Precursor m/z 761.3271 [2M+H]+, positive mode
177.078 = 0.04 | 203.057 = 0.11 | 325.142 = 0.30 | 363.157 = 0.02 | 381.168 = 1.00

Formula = C19H20N6O3
Smiles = CCC(=O)Nc1ccc(NC(=O)c2cnn(-c3ccc(=O)[nH]n3)c2C)cc1C
Instrument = Bruker timsTOF Pro 2
Collision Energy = stepped 20/40/60 eV
Ccs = 273.4
